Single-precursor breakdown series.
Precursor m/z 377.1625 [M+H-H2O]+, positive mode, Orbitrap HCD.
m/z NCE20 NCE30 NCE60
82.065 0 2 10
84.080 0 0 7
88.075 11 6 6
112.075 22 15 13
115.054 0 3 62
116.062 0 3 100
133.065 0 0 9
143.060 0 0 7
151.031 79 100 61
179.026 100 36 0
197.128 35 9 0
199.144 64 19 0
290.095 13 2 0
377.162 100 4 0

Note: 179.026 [C10H8ClO+] is the top peak at low CE, replaced by 116.062 [C9H8+] once the energy is high.
Fragmentation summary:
290.095 C16H17ClNO2+; 199.144 C10H19N2O2+; 197.128 C10H17N2O2+; 179.026 C10H8ClO+; 151.031 C9H8Cl+; 116.062 C9H8+; 115.054 C9H7+; 112.075 C6H10NO+
From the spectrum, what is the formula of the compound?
C20H27ClN2O4
Structure, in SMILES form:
CCC(O)(C(=O)N1CCC(C(=O)N2CCOCC2)CC1)c1cccc(Cl)c1
